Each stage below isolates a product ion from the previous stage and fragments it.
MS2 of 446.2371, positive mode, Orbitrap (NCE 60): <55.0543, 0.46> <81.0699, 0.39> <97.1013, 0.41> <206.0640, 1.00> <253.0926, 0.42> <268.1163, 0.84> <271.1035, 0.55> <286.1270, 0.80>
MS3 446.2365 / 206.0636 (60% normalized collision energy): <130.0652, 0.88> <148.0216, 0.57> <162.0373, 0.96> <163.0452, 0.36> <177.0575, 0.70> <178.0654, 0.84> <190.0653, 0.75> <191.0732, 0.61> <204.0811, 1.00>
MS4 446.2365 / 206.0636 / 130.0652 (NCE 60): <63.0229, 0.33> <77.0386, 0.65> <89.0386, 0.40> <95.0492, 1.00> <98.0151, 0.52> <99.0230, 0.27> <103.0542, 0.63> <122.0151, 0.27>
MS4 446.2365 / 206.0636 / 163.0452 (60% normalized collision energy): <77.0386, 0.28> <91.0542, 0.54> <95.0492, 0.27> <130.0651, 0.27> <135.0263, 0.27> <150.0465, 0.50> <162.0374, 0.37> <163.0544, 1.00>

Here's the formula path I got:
C25H36NO4S+, minus C14H24O3 gives C11H12NOS+, minus C2H4OS gives C9H8N+
C25H36NO4S+, minus C14H24O3 gives C11H12NOS+, minus C2H3O gives C9H9NS+
Question: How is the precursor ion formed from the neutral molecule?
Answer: [M+H]+
Question: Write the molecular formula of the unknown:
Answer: C25H35NO4S
Question: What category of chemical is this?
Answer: Thiophenes / Thiophene carboxylic acids and derivatives
Question: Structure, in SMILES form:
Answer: CC1CCC(C(=O)N(c2cc(C#CC(C)(C)C)sc2C(=O)O)C2CCC(O)CC2)CC1
Question: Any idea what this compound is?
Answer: Lomibuvir
